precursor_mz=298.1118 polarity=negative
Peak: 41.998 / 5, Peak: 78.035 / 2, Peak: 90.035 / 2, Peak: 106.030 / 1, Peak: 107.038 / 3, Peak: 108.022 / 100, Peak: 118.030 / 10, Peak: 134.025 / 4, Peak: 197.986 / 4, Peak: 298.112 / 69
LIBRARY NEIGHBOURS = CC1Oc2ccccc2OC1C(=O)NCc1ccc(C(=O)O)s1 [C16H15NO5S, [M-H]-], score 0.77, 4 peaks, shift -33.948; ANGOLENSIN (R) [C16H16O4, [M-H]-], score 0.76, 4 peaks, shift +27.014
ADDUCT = [M-H]-
CANDIDATE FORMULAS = C14H21NO4S (-0.2 ppm), C15H14FN5O (+2.8 ppm), C11H22FNO5S (-4.0 ppm), C15H17N5S (-4.6 ppm); 15 CHNOPSFCl formulas within 5 ppm
FORMULA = C14H21NO4S
FRAGMENTS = 197.986 C7H4NO4S-; 41.998 CNO-
SMILES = CCOc1ccc(S(=O)(=O)NC(=O)CC(C)(C)C)cc1
INSTRUMENT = Orbitrap ID-X, MSn scans merged into one pseudo-MS2
COLLISION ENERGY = merged NCE 20/40/45/60
